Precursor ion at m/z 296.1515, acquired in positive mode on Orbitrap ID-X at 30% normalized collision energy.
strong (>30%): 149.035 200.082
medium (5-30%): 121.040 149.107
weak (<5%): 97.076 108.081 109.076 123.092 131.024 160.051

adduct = [M+H]+
formula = C16H17N5O
smiles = Cc1n[nH]c(C)c1C1CCCN1C(=O)c1ccc(C#N)cn1
